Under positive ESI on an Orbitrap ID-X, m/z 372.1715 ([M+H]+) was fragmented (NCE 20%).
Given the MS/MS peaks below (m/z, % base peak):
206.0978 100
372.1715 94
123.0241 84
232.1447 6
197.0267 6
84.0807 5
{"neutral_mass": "371.1645", "precursor_ion": "C20H23FN3O3+", "fragments": "232.1447 C13H18N3O+, 206.0978 C12H13FNO+, 123.0241 C7H4FO+, 84.0807 C5H10N+", "diagnostic_ions": "84.0807 = tetrahydropyridinium (piperidine type)", "formula": "C20H22FN3O3", "rdbe": "11", "groups": "amide; benzene ring; piperidine; aryl fluoride", "smiles": "O=C(NC1CCN(C(=O)c2ccccc2F)CC1)c1onc2c1CCCC2"}
